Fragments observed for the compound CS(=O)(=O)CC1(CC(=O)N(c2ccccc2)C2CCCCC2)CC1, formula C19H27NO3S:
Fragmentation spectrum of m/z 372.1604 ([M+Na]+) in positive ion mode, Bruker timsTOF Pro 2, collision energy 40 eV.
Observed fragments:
69.0697 142 C5H9+
77.0381 29 C6H5+
83.0859 999 C6H11+
92.0500 126 C6H6N+
120.0439 746 C7H6NO+
146.0963 256 C10H12N+
188.1069 786 C12H14NO+
202.1218 367 C13H16NO+
270.1861 198 C18H24NO+
292.1649 56 C18H23NNaO+
292.1719 52 C17H26NOS+
372.1611 824 C19H27NNaO3S+
CCS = 191.0
